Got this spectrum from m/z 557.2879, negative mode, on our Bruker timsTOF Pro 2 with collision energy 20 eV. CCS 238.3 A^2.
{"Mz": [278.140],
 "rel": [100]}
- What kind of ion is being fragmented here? [2M-H]-
- Determine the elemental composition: C15H21NO4
